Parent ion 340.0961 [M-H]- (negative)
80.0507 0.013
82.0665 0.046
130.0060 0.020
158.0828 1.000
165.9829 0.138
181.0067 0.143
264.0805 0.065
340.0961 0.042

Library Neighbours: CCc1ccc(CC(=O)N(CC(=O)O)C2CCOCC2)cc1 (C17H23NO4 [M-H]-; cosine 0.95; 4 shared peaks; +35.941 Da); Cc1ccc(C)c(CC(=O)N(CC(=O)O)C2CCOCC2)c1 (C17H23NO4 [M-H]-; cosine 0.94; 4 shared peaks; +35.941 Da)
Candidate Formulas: C16H20ClNO5 (+1.1 ppm), C9H17ClF5N5O (-2.4 ppm), C18H19N3S2 (+3.9 ppm), C17H18F3NOS (-8.0 ppm); 75 CHNOPSFCl formulas within 10 ppm
Formula: C16H20ClNO5
Rdbe: 7
Smiles: COCC1(C(=O)O)CCCN1C(=O)Cc1c(Cl)cccc1OC
Instrument: Bruker timsTOF Pro 2
Collision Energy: stepped 20/40/60 eV
Ccs: 176.1
